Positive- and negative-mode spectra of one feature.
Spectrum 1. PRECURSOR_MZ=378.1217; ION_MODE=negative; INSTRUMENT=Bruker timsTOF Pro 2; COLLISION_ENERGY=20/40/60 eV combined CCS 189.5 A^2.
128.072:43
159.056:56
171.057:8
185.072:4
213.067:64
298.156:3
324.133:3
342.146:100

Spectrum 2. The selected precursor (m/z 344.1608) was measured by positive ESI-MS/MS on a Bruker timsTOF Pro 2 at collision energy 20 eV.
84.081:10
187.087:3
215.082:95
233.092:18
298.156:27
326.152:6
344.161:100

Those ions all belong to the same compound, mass 343.1523 from 378.1217 as [M+Cl]-; 343.1535 from 344.1608 as [M+H]+.
- What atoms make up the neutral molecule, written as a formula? C18H21N3O4
- Major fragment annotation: from the [M+Cl]- precursor, 342.146 C18H20N3O4-, 213.067 C12H9N2O2-, 171.057 C10H7N2O-, 159.056 C9H7N2O-, 128.072 C6H10NO2-
- Report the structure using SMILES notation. O=C(CCCc1nc2ccccc2c(=O)[nH]1)NC1(C(=O)O)CCCC1
- Compound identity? 1-[4-(4-oxo-3,4-dihydroquinazolin-2-yl)butanamido]cyclopentane-1-carboxylic acid
